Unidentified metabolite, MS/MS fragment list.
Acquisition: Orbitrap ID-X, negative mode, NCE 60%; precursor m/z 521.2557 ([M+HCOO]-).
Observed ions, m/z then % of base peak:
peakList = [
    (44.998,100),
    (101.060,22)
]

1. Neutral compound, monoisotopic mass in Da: 476.2574
2. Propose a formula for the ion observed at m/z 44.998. CHO2-
3. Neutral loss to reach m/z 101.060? C23H29FO6
4. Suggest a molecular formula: C27H37FO6
5. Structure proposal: CCCCC(=O)OC1(C(=O)CO)C(C)CC2C3CCC4=CC(=O)C=CC4(C)C3(F)C(O)CC21C
6. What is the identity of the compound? Betamethasone valerate
